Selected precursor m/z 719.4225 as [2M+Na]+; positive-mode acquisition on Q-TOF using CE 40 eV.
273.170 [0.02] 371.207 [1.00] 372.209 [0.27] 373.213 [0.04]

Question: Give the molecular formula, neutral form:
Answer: C18H28N4O3
Question: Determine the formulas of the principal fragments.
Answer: 371.207 C18H28N4NaO3+
